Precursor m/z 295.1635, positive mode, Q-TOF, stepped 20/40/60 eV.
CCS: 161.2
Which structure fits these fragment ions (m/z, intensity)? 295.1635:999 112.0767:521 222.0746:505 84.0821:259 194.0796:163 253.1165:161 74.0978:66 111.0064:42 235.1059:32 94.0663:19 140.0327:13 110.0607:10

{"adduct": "[M+H]+", "formula": "C13H21F3N2O2", "smiles": "CC(C)N(C)C(=O)C1CCCN(C(=O)CC(F)(F)F)C1"}
